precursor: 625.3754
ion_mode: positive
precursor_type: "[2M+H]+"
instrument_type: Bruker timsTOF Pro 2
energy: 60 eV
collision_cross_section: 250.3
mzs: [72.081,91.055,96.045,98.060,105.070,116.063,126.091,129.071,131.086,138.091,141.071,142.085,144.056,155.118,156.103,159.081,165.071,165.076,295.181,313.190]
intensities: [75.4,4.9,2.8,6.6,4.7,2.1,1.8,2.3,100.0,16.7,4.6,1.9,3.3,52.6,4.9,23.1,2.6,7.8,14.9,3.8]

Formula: C19H24N2O2
Diagnostic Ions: 91.055 = benzyl/tropylium
Groups: amide; lactam; benzene ring
Smiles: Cc1ccc(C=CCC(=O)NCC2CC(=O)N(C3CC3)C2)cc1
